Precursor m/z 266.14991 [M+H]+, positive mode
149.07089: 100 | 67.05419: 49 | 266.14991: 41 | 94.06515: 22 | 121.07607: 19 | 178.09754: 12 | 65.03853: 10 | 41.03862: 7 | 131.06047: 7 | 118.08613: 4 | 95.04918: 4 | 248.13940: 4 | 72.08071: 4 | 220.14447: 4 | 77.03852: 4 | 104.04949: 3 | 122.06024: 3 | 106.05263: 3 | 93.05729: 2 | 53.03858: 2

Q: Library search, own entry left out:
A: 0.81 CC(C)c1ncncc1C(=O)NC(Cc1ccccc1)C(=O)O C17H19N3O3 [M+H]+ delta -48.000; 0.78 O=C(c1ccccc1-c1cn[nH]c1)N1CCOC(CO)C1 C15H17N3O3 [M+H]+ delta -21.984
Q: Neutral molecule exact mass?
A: 265.1426
Q: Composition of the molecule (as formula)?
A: C13H19N3O3
Q: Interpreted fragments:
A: 149.07089 C8H9N2O+, 121.07607 C7H9N2+, 67.05419 C5H7+
Q: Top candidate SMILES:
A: CC(C)c1ncncc1C(=O)NCC(C)(C)C(=O)O
Q: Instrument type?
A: Orbitrap ID-X, MSn scans merged into one pseudo-MS2
Q: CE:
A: stepped or merged NCE 20/30/40/60
